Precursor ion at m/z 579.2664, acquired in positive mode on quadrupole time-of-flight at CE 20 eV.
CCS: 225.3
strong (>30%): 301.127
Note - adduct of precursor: [2M+Na]+
What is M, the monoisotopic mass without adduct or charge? 278.1379
Which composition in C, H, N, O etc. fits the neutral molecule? C13H18N4O3
